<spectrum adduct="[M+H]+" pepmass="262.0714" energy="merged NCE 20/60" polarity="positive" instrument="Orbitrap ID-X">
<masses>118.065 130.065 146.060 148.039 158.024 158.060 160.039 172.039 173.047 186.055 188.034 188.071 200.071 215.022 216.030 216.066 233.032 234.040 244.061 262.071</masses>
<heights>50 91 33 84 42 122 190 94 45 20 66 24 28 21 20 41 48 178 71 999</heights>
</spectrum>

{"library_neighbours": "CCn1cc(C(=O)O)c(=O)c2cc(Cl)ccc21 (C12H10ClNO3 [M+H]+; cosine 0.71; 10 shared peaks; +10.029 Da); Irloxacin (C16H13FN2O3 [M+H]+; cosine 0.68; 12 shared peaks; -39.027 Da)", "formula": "C13H11NO5", "fragments": "244.061 C13H10NO4+, 234.040 C11H8NO5+, 172.039 C10H6NO2+, 160.039 C9H6NO2+, 158.060 C10H8NO+", "name": "oxolinic acid", "smiles": "CCn1cc(C(=O)O)c(=O)c2cc3c(cc21)OCO3"}
